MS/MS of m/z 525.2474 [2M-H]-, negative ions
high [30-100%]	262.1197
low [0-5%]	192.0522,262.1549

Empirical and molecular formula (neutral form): C13H17N3O3. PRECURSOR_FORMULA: C26H33N6O6-. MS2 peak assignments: 262.1197 C13H16N3O3-. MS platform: Bruker timsTOF Pro 2. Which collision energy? 20 eV. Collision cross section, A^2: 218.8.
